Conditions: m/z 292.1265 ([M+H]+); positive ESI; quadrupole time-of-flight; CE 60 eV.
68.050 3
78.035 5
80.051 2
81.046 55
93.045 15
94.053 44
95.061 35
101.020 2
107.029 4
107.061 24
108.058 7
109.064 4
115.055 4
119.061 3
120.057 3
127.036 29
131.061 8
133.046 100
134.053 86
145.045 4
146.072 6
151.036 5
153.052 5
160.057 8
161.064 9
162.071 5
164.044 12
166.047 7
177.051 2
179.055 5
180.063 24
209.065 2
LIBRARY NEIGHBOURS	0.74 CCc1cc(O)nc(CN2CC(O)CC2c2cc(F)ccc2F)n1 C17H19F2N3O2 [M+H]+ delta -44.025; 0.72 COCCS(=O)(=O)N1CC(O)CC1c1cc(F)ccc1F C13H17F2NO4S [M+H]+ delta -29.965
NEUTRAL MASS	291.1183
CANDIDATE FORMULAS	C15H15F2N3O (+3.1 ppm), C14H17N3O4 (-9.2 ppm), C10H18FN5O2S (+9.3 ppm); 24 CHNOPSFCl formulas within 10 ppm
FORMULA	C15H15F2N3O
RDBE	9
SMILES	OC1CC(c2cc(F)ccc2F)N(Cc2ncccn2)C1
